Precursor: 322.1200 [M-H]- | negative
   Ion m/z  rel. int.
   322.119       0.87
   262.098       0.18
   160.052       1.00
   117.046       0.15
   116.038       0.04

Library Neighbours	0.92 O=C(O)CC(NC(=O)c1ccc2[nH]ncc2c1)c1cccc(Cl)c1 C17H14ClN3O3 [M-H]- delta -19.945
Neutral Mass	323.1270
Formula	C18H17N3O3
Precursor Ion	C18H16N3O3-
Fragments	262.098 C16H12N3O-; 160.052 C8H6N3O-; 117.046 C7H5N2-; 116.038 C7H4N2-
Neutral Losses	C2H4O2 (acetic acid) to 262.098
Groups	carboxylic acid; amide; benzene ring; pyrazole
Smiles	Cc1ccccc1C(CC(=O)O)NC(=O)c1ccc2[nH]ncc2c1
Name	3-[(1H-indazol-5-yl)formamido]-3-(2-methylphenyl)propanoic acid
Instrument	Bruker timsTOF Pro 2
Collision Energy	20/40/60 eV combined
Ccs	186.3
